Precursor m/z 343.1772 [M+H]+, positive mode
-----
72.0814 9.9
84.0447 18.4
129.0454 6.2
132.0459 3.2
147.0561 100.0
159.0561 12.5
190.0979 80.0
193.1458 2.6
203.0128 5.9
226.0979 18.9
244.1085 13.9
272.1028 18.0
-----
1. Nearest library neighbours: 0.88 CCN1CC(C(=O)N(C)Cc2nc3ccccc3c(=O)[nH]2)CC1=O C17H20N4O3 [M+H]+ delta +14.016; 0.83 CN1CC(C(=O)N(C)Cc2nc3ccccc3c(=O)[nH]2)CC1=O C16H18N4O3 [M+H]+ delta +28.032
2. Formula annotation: C18H22N4O3
3. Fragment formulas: 272.1028 C14H14N3O3+; 226.0979 C13H12N3O+; 190.0979 C10H12N3O+; 147.0561 C8H7N2O+; 84.0447 C4H6NO+
4. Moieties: amide; lactam; benzene ring; pyrimidine
5. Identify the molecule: N-methyl-5-oxo-N-[(4-oxo-3,4-dihydroquinazolin-2-yl)methyl]-1-(propan-2-yl)pyrrolidine-3-carboxamide
6. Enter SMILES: CC(C)N1CC(C(=O)N(C)Cc2nc3ccccc3c(=O)[nH]2)CC1=O
7. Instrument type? Bruker timsTOF Pro 2
8. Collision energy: 40 eV
9. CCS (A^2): 175.8
